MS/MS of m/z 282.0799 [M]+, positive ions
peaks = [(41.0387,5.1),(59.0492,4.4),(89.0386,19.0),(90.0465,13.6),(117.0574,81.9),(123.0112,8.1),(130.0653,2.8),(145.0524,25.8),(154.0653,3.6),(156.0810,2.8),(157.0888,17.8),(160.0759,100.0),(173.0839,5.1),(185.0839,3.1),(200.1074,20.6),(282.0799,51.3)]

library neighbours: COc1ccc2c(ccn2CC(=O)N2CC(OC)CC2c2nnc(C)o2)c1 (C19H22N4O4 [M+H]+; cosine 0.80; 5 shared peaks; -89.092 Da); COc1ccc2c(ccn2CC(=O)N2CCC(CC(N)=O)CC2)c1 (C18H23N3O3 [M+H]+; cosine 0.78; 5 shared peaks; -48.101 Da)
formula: C13H16NO4S+
fragments: 200.1074 C13H14NO+, 160.0759 C10H10NO+, 157.0888 C11H11N+, 145.0524 C9H7NO+, 117.0574 C8H7N+
smiles: COc1ccc2c(ccc[n+]2CCCS(=O)(=O)O)c1
name: 3-(6-methoxyquinolin-1-ium-1-yl)propane-1-sulfonic acid
instrument: Orbitrap ID-X, MSn scans merged into one pseudo-MS2
collision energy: stepped or merged NCE 20/40/45/60
